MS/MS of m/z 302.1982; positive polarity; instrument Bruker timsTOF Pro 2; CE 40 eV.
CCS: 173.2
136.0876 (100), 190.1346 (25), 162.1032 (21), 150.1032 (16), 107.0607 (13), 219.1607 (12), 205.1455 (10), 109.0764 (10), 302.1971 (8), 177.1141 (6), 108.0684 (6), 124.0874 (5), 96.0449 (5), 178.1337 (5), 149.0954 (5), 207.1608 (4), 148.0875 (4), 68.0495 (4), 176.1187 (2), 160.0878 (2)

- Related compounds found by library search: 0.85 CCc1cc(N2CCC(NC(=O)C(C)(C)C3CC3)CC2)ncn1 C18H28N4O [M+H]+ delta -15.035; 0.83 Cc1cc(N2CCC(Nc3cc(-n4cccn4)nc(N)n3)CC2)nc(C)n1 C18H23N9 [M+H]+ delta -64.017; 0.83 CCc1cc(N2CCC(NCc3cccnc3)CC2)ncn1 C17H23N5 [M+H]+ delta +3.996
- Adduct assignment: [M+H]+
- What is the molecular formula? C16H23N5O
- Main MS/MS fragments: 190.1346 C11H16N3+, 162.1032 C9H12N3+, 136.0876 C7H10N3+
- 2D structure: Cc1cc(N2CCC(NCc3conc3C)CC2)nc(C)n1
